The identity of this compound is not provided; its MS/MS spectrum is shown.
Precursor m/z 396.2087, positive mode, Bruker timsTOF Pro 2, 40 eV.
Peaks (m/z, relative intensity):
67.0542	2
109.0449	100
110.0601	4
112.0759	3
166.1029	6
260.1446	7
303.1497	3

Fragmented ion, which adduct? [M+H]+
Which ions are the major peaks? 260.1446 C16H19FNO+; 166.1029 C10H13FN+; 109.0449 C7H6F+
Elemental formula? C23H26FN3O2
How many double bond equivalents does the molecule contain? 12
Structure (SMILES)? O=C(Nc1ccccc1)N1CCC(C(=O)N(Cc2ccc(F)cc2)C2CC2)CC1
